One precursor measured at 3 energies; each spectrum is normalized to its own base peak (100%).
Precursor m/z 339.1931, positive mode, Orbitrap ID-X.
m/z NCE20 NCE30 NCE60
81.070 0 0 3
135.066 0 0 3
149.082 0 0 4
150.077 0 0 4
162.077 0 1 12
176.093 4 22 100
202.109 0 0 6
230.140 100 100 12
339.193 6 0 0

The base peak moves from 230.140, C12H16N5+, at the lowest energy to 176.093, C8H10N5+, at the highest.
Precursor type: [M+H]+. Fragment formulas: 230.140 C12H16N5+, 176.093 C8H10N5+, 162.077 C7H8N5+. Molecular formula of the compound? C18H22N6O. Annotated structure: Cc1cccc(OCC2CCCN(c3ncnc4c3ncn4C)C2)n1.
